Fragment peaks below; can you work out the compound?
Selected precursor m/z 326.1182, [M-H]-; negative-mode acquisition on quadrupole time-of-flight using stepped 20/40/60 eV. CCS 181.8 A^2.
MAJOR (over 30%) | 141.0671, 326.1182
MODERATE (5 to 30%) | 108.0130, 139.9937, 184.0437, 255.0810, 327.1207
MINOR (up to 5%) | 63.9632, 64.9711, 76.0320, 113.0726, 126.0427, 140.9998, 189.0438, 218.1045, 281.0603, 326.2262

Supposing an [M-H]- ion, M works out to 326.1182 + 1.0073 = 327.1255 Da.
For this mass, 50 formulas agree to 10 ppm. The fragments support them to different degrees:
C14H21N3O4S +0.6 ppm, 87%
C13H19FN5O2P -1.7 ppm, 79%
C11H22FN3O5S -2.9 ppm, 79%
C9H22ClN7O2S +3.2 ppm, 87%
C12H18FN7OS -7.0 ppm, 79%
Parsimony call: C14H21N3O4S (+0.6 ppm, RDBE 6) beats C9H22ClN7O2S, which covers the fragments equally but needs more heteroatom kinds.
So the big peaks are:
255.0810 C11H15N2O3S-, loss of C3H5NO
184.0437 C8H10NO2S-, loss of C6H10N2O2
141.0671 C6H9N2O2-, loss of C8H11NO2S
108.0130 C2H6NO2S-, loss of C12H14N2O2
76.0320 C6H4-, loss of C8H16N3O4S
Portions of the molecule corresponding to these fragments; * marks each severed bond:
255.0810 *C(C)NC(=O)c1ccc(S(=O)(=O)N(C)C)cc1
184.0437 *c1ccc(S(=O)(=O)N(C)C)cc1
141.0671 *C(=O)NC(C)C(=O)NCC
108.0130 *S(=O)(=O)N(C)C
Formula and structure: C14H21N3O4S; CCNC(=O)C(C)NC(=O)c1ccc(S(=O)(=O)N(C)C)cc1
